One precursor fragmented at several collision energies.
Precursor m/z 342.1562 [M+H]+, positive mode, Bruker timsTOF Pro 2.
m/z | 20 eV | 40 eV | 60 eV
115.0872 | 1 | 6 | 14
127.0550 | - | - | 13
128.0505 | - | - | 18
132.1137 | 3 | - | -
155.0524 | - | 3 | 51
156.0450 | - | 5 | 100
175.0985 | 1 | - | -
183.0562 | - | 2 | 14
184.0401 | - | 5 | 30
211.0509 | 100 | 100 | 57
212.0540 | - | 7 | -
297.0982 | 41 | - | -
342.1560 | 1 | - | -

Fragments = 297.0982 C15H13N4O3+, 211.0509 C12H7N2O2+, 183.0562 C11H7N2O+, 115.0872 C5H11N2O+
Formula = C17H19N5O3
Smiles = CN(C)C(=O)NCCNC(=O)c1c[nH]nc1-c1cc2ccccc2o1
Name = 3-(1-benzofuran-2-yl)-N-{2-[(dimethylcarbamoyl)amino]ethyl}-1H-pyrazole-4-carboxamide
